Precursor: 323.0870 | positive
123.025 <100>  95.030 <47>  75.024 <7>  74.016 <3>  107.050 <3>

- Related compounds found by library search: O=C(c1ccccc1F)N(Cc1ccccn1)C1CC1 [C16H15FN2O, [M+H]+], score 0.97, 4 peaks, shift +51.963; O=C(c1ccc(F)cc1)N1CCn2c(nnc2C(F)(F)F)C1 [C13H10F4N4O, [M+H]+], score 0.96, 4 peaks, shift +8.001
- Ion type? [M+H]+
- Mass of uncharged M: 322.0787
- Candidate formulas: C10H18F4N2OS2 (+0.2 ppm), C15H15FN2O3S (+3.0 ppm), C10H19ClF3N2O2P (-8.5 ppm); 88 CHNOPSFCl formulas within 10 ppm
- Write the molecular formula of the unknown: C15H15FN2O3S
- Double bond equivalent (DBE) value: 9
- Can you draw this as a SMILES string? CS(=O)(=O)NCc1ccc(NC(=O)c2ccccc2F)cc1
- MS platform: Bruker timsTOF Pro 2
- CE: 60 eV
- CCS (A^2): 174.2
